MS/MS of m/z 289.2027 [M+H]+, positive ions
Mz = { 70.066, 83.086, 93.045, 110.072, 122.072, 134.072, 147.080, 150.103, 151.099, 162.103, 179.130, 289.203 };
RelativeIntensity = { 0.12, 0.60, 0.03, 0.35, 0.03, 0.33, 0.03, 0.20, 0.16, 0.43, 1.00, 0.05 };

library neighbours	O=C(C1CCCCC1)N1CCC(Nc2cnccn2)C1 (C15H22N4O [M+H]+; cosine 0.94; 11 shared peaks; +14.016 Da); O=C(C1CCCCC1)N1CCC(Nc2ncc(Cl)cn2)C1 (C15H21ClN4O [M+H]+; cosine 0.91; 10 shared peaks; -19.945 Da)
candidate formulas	C16H24N4O (+1.4 ppm), C16H32S2 (+3.1 ppm), C11H24F4N4 (+5.9 ppm), C15H28O5 (+6.1 ppm); 8 CHNOPSFCl formulas within 10 ppm
formula	C16H24N4O
fragments	179.130 C9H15N4+; 162.103 C9H12N3+; 83.086 C6H11+
groups	amide; pyrrolidine; pyrimidine
smiles	C1(Nc2nccc(C)n2)CCN(C(=O)C2CCCCC2)C1
instrument	Bruker timsTOF Pro 2
collision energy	40 eV
ccs	171.2
